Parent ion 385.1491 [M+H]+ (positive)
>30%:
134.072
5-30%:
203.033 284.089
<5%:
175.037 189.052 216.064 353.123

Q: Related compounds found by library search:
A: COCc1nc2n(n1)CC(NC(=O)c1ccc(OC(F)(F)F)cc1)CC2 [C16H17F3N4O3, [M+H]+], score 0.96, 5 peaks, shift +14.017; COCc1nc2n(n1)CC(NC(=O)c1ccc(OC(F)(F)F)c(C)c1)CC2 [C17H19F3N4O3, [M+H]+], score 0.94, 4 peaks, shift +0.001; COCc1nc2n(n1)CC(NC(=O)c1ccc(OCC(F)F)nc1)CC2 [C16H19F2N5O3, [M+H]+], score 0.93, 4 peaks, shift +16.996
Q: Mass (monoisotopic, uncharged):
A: 384.1409
Q: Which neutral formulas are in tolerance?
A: C20H27ClFO2P (-0.8 ppm), C17H19F3N4O3 (+2.3 ppm), C13H26FN4O4PS (+5.7 ppm), C15H19ClF2N8 (+7.5 ppm); 122 CHNOPSFCl formulas within 10 ppm
Q: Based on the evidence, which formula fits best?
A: C17H19F3N4O3
Q: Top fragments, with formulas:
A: 203.033 C9H6F3O2+
Q: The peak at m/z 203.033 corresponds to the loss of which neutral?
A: C8H14N4O
Q: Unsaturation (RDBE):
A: 9
Q: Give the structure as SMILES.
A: COCc1nc2n(n1)CC(NC(=O)c1cccc(OCC(F)(F)F)c1)CC2
Q: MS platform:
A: Bruker timsTOF Pro 2
Q: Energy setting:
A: 40 eV
Q: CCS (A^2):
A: 193.4
